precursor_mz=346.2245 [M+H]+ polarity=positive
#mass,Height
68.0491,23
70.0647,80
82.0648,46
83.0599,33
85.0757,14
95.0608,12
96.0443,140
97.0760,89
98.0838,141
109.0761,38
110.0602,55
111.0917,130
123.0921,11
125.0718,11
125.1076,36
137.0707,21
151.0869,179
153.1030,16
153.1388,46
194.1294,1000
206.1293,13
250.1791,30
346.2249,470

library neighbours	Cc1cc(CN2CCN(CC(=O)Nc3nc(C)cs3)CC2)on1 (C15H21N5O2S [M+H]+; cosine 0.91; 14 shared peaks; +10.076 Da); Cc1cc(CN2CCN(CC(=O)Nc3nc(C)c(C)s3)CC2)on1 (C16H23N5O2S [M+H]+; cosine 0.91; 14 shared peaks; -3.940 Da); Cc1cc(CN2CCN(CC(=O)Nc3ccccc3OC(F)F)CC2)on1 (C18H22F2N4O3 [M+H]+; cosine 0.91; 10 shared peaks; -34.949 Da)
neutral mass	345.2165
formula	C18H27N5O2
fragments	194.1294 C10H16N3O+, 151.0869 C8H11N2O+, 111.0917 C6H11N2+, 110.0602 C6H8NO+, 98.0838 C5H10N2+, 97.0760 C5H9N2+, 96.0443 C5H6NO+, 70.0647 C4H8N+
smiles	Cc1cc(CN2CCN(CC3CCOC3c3ccnn3C)CC2)on1
instrument	Bruker timsTOF Pro 2
collision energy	20/40/60 eV combined
ccs	173.6
